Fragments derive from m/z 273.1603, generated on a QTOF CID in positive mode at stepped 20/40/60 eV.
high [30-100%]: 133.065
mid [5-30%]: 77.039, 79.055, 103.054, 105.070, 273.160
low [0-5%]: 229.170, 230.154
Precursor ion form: [M+H-NH3]+. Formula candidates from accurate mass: C9H23N9S (-0.5 ppm), C16H23N3O2 (+1.9 ppm), C13H24FN3O3 (-2.1 ppm), C11H24ClN7 (+4.8 ppm); 9 CHNOPSFCl formulas within 10 ppm. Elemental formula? C16H23N3O2. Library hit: {[1-(4-ethylbenzoyl)piperidin-2-yl]methyl}urea. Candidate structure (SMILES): CCc1ccc(C(=O)N2CCCCC2CNC(N)=O)cc1.
